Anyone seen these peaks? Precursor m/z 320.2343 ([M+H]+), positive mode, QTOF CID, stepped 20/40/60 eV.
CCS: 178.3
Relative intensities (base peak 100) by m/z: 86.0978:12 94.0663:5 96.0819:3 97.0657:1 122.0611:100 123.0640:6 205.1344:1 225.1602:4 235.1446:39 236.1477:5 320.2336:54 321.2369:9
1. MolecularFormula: C18H29N3O2
2. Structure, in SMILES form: Cc1ccc(C(=O)NCC2(N3CCCCC3)CCOCC2)n1C
